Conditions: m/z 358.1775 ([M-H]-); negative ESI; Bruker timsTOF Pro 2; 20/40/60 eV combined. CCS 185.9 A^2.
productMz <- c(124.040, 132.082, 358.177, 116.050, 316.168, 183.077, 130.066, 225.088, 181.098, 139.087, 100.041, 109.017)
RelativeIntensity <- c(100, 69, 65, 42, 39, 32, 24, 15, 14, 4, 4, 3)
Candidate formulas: C19H25N3O4 (+0.8 ppm), C20H21N7 (-3.0 ppm), C14H25F4N3O3 (+4.4 ppm); 49 CHNOPSFCl formulas within 10 ppm
Suggest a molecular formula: C19H25N3O4
Assigned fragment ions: 316.168 C17H22N3O3-; 183.077 C8H11N2O3-; 132.082 C9H10N-; 124.040 C6H6NO2-; 116.050 C8H6N-
Functional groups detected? amide; alcohol; benzene ring; pyrrolidine
Canonical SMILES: N(C(=O)C1CC(O)CN1C(C)=O)C(C)C(=O)N1c2ccccc2CC1C
